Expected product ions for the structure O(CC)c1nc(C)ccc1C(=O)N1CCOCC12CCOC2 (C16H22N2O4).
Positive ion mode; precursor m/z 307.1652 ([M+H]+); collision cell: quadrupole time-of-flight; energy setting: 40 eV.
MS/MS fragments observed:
mz,intensity
80.0501,3
83.0498,3
108.0448,8
126.0919,3
135.0556,2
136.0399,100
164.0709,14
